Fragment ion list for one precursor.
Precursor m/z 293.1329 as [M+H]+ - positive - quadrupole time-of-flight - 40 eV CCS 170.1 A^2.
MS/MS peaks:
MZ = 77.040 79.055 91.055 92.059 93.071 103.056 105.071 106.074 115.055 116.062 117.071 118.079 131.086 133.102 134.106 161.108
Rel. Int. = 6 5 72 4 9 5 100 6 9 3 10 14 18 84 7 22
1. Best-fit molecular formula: C15H20N2O2S
2. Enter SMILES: CCc1nccn1S(=O)(=O)c1ccc(C(C)(C)C)cc1
